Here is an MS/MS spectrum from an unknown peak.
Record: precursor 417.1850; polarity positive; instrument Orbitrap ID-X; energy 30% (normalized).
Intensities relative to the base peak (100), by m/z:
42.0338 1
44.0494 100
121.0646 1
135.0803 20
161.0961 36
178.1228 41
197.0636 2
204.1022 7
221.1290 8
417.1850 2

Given [M+H]+, one obtains M = 417.1850 - 1.0073 = 416.1777 Da.
Formula: C22H28N2O4S, +1.8 ppm, RDBE 10 (one of 72 candidates at 5 ppm).
The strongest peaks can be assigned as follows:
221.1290 C12H17N2O2+, loss of C10H12O2S
178.1228 C11H16NO+, loss of C11H13NO3S
161.0961 C11H13O+, loss of C11H16N2O3S
135.0803 C9H11O+, loss of C13H18N2O3S
44.0494 C2H6N+, loss of C20H23NO4S
Output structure CCS(=O)(=O)c1ccc(C(C)NC(=O)N2CCCc3cc(OC)ccc3C2)cc1, formula C22H28N2O4S.
